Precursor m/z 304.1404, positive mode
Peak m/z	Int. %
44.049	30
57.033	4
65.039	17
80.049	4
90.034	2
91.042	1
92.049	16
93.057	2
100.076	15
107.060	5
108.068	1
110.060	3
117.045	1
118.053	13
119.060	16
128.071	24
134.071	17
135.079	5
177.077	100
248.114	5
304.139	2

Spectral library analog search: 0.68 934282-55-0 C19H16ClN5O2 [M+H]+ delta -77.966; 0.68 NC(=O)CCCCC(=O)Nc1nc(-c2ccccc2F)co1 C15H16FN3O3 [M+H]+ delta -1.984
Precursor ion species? [M+H]+
Formulas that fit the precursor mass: C14H17N5O3 (-0.1 ppm), C10H21F3N3O2P (+2.6 ppm), C9H20F3N5OS (-3.1 ppm), C8H23Cl2N7O (-3.3 ppm), C9H17F4N5O2 (+4.2 ppm); 14 CHNOPSFCl formulas within 5 ppm
Molecular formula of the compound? C14H17N5O3
Annotated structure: CCC(=O)NC(C)C(=O)Nc1cccc(-c2n[nH]c(=O)[nH]2)c1
Compound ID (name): N-[3-(5-oxo-4,5-dihydro-1H-1,2,4-triazol-3-yl)phenyl]-2-propanamidopropanamide
MS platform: Orbitrap ID-X, MSn scans merged into one pseudo-MS2
Energy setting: merged NCE 15/20/40/60
